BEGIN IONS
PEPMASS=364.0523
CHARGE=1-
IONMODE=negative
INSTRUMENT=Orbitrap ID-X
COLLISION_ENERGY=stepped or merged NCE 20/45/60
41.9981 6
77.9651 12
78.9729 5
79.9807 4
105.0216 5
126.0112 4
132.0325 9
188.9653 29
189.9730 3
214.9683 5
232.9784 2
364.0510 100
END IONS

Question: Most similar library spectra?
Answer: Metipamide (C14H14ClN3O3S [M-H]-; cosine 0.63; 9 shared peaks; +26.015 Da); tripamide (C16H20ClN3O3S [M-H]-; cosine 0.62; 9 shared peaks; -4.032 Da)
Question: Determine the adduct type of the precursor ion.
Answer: [M-H]-
Question: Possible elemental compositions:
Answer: C10H17F2NO9S (+1.0 ppm), C16H16ClN3O3S (-1.4 ppm), C17H11F4N3S (-3.8 ppm), C13H16FNO8S (+4.1 ppm); 65 CHNOPSFCl formulas within 5 ppm
Question: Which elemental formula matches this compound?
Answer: C16H16ClN3O3S
Question: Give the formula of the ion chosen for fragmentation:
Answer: C16H15ClN3O3S-
Question: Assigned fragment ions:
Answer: 78.9729 HNO2S-, 77.9651 NO2S-, 41.9981 CNO-
Question: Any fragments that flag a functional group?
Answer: 41.9981 = cyanate
Question: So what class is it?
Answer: Benzenesulfonamides
Question: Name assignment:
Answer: Indapamide
Question: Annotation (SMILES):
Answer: CC1Cc2ccccc2N1NC(=O)c1ccc(Cl)c(S(N)(=O)=O)c1
